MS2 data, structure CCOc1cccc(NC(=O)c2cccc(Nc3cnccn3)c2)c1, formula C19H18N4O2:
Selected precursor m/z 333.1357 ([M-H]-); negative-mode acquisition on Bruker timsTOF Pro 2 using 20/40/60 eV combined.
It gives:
- s (over 30%): 134.024 [C7H4NO2-] 333.136 [C19H17N4O2-]
- m (5 to 30%): 94.042 [C4H4N3-] 303.088 [C17H11N4O2-]
CCS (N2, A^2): 193.1
